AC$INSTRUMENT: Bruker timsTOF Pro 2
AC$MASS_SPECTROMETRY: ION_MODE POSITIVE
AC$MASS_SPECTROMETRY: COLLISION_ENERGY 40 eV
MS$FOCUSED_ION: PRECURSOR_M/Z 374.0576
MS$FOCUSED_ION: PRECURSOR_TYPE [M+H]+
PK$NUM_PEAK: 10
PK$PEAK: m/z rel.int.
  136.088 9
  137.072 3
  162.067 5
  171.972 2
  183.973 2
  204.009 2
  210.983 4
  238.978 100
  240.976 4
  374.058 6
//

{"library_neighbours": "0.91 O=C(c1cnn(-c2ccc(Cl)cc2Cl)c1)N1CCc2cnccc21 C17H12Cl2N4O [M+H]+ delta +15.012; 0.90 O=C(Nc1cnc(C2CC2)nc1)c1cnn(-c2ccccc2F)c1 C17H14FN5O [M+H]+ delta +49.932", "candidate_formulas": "C8H15ClF3N3O8 (+0.9 ppm), C17H13Cl2N5O (+1.6 ppm), C11H13FN7O3PS (-5.1 ppm), C13H15ClF3NO6 (-9.9 ppm); 162 CHNOPSFCl formulas within 10 ppm", "formula": "C17H13Cl2N5O", "smiles": "O=C(Nc1cnc(C2CC2)nc1)c1cnn(-c2ccc(Cl)cc2Cl)c1"}
